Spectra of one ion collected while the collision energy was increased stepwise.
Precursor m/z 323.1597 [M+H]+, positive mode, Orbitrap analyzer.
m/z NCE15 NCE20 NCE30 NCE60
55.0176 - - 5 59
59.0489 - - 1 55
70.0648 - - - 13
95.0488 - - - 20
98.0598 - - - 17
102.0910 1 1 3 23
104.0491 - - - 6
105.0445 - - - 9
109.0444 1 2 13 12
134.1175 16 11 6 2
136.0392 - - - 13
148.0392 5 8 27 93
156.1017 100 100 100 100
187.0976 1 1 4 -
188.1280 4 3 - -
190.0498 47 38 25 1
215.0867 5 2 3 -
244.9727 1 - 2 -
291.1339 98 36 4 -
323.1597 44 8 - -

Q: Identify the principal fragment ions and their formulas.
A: 291.1339 C15H19N2O4+; 190.0498 C10H8NO3+; 156.1017 C8H14NO2+; 148.0392 C8H6NO2+; 136.0392 C7H6NO2+; 134.1175 C6H16NO2+; 102.0910 C5H12NO+; 98.0598 C5H8NO+
Q: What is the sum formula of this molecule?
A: C16H22N2O5
Q: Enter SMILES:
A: COCCN(CCOC)C(=O)CCn1c(=O)oc2ccccc21
